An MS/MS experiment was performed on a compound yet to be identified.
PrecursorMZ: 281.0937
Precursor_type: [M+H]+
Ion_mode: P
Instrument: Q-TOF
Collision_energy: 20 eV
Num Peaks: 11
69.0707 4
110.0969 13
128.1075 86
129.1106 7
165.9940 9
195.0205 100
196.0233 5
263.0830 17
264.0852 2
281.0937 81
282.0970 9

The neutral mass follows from [M+H]+ as 281.0937 - 1.0073 = 280.0864 Da.
Tolerance 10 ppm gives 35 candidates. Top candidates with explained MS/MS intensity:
C13H13FN2O4 +1.7 ppm, 89%
C10H18Cl2N4O +2.3 ppm, 89%
C11H15F3N2OS +2.5 ppm, 89%
C9H18ClN4O2P +3.0 ppm, 89%
C8H14ClFN6O2 +4.8 ppm, 86%
The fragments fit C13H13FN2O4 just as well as C11H15F3N2OS, but the true formula is C11H15F3N2OS (+2.5 ppm, RDBE 4).
How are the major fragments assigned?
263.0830 C11H14F3N2S+, loss of water (H2O)
195.0205 C6H6F3N2S+, loss of C5H10O
165.9940 C5H3F3NS+, loss of C6H13NO
128.1075 C7H14NO+, loss of C4H2F3NS
110.0969 C7H12N+, loss of C4H4F3NOS
69.0707 C5H9+, loss of C6H7F3N2OS
Assign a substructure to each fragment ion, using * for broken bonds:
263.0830 *C(C)(C)C1CN(Cc2ncc(C(F)(F)F)s2)C1
165.9940 *Cc1ncc(C(F)(F)F)s1
128.1075 *CN1CC(C(C)(C)O)C1
110.0969 *CN1CC(C(*)(C)C)C1
Spectrum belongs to 2-(1-{[5-(trifluoromethyl)-1,3-thiazol-2-yl]methyl}azetidin-3-yl)propan-2-ol (C11H15F3N2OS); structure given as CC(C)(O)C1CN(Cc2ncc(C(F)(F)F)s2)C1.
